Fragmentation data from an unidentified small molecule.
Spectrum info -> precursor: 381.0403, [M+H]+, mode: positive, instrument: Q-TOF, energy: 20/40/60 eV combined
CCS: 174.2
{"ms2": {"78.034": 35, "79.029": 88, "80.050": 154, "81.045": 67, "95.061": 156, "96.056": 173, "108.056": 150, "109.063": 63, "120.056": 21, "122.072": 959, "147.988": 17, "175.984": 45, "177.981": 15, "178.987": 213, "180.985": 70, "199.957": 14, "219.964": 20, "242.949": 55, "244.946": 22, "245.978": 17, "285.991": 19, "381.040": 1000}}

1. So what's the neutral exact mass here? 380.0322
2. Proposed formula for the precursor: C13H13ClF3N4O2S+
3. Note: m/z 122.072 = C6H8N3+
4. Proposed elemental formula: C13H12ClF3N4O2S
5. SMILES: O=S(=O)(NCCNc1ncccn1)c1ccc(Cl)cc1C(F)(F)F
